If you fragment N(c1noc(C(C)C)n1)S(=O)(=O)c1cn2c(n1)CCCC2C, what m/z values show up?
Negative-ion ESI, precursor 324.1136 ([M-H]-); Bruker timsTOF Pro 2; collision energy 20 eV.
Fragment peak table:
125.0589:98 199.0547:999 205.1342:37 239.0608:422 260.1512:81 324.1141:780
